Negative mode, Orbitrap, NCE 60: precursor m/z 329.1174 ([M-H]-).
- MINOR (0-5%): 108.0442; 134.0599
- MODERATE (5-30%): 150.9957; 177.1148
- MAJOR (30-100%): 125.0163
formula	C17H19ClN4O
fragments	177.1148 C9H13N4-, 150.9957 C8H4ClO-, 125.0163 C7H6Cl-
groups	amide; benzene ring; piperidine; pyrimidine; aryl chloride
name	2-(4-CHLOROPHENYL)-N-[2-(PIPERIDIN-1-YL)PYRIMIDIN-5-YL]ACETAMIDE
smiles	O=C(Cc1ccc(Cl)cc1)Nc1cnc(N2CCCCC2)nc1
